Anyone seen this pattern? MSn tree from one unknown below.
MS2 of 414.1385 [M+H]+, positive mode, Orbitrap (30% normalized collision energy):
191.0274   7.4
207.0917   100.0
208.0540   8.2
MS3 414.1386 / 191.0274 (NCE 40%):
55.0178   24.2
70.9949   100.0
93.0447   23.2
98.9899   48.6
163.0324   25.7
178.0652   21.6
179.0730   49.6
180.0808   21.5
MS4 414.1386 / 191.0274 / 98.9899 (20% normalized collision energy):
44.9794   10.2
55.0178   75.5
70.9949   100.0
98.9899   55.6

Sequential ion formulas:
C23H20N5OS+, minus C14H13N3 gives C9H7N2OS+
{"formula": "C23H19N5OS", "smiles": "O=C(Cc1csc(-n2cccc2)n1)NC(c1ccccc1)c1nc2ccccc2[nH]1", "name": "N-[1H-benzimidazol-2-yl(phenyl)methyl]-2-[2-(1H-pyrrol-1-yl)-1,3-thiazol-4-yl]acetamide"}
